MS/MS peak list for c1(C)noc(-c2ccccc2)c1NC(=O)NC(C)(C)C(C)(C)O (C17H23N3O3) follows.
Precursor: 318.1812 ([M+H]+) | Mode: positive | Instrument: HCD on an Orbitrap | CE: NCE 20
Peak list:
picco 83.085 int. 0.05 (C6H11+)
picco 100.112 int. 0.48 (C6H14N+)
picco 105.033 int. 0.06
picco 134.060 int. 0.23
picco 147.080 int. 0.09
picco 177.066 int. 0.04
picco 218.093 int. 0.21 (C11H12N3O2+)
picco 300.171 int. 1.00 (C17H22N3O2+)
